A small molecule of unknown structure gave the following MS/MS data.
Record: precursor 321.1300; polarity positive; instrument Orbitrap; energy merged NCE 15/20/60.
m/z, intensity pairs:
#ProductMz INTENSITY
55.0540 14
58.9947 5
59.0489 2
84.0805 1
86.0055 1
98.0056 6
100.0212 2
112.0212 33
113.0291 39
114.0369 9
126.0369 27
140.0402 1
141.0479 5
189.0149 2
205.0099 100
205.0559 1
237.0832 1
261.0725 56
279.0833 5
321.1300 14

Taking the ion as [M+H]+, the neutral mass is 321.1300 - 1.0073 = 320.1227 Da.
Mass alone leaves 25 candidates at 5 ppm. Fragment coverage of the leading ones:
C13H24N2O3S2 -0.3 ppm, 99%
C11H18F2N6OS -1.1 ppm, 99%
C14H17FN6S +2.4 ppm, 64%
Result: C13H24N2O3S2 (-0.3 ppm, RDBE 3). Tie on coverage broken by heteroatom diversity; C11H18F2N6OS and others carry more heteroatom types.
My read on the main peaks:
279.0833 C10H19N2O3S2+, loss of propene (C3H6)
261.0725 C10H17N2O2S2+, loss of C3H8O
205.0099 C6H9N2O2S2+, loss of C7H16O
126.0369 C6H8NS+, loss of C7H17NO3S
114.0369 C5H8NS+, loss of C8H17NO3S
113.0291 C5H7NS+, loss of C8H18NO3S
112.0212 C5H6NS+, loss of C8H19NO3S
98.0056 C4H4NS+, loss of C9H21NO3S
55.0540 C4H7+, loss of C9H18N2O3S2
Interpreted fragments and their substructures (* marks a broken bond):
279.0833 *OC(C)(C)CS(=O)(=O)NCC(C)c1nccs1
261.0725 *C(C)(C)CS(=O)(=O)NCC(C)c1nccs1
205.0099 *S(=O)(=O)NCC(C)c1nccs1
126.0369 *CC(C)c1nccs1
We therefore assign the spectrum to C(NS(=O)(=O)CC(C)(C)OC(C)C)C(C)c1nccs1, a compound of formula C13H24N2O3S2.
